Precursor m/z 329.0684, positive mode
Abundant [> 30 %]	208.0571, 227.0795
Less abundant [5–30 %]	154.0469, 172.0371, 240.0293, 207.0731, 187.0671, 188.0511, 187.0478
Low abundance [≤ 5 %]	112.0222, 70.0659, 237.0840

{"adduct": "[M+H]+", "candidate_formulas": "C9H17ClN4O5S (+0.9 ppm), C13H11F3N4OS (+1.7 ppm), C9H18FN4O2PS2 (+5.6 ppm), C12H19Cl2FN2OS (+9.8 ppm); 92 CHNOPSFCl formulas within 10 ppm", "formula": "C13H11F3N4OS", "fragments": "240.0293 C11H8F2NOS+; 208.0571 C11H8F2NO+; 188.0511 C11H7FNO+; 172.0371 C8H5F3N+; 70.0659 C4H8N+", "diagnostic_ions": "70.0659 = pyrrolinium (proline/pyrrolidine immonium)", "smiles": "O=C1C(Sc2cnn[nH]2)CCN1c1ccccc1C(F)(F)F", "instrument": "Bruker timsTOF Pro 2", "collision_energy": "40 eV", "ccs": "166.2"}
